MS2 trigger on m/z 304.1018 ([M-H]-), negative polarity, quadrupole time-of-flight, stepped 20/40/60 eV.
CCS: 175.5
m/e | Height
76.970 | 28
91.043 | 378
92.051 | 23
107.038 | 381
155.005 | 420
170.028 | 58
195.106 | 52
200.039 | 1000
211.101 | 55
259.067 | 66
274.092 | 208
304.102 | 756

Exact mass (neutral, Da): 305.1086. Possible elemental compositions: C11H22F3NOS2 (-1.4 ppm), C16H19NO3S (+1.7 ppm), C8H18ClF2N5O3 (+8.0 ppm); 37 CHNOPSFCl formulas within 10 ppm. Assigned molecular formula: C16H19NO3S. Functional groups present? sulfone; alcohol; aniline nitrogen; benzene ring. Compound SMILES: Cc1ccccc1CNc1ccc(S(=O)(=O)CCO)cc1.
